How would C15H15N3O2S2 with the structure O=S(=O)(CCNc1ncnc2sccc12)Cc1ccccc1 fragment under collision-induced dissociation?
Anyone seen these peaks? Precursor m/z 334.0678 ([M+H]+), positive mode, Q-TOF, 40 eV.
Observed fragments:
91.0547 4% (C7H7+)
124.0094 17%
136.0095 5% (C6H4N2S+)
151.0206 54% (C8H7OS+)
153.0160 3%
164.0281 6% (C7H6N3S+)
178.0440 100% (C8H8N3S+)
180.0429 7%
CCS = 176.7
